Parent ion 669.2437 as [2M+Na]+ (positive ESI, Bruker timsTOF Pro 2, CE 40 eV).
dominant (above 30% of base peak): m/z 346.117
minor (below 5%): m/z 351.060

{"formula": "C18H17N3O3", "precursor_ion": "C36H34N6NaO6+"}
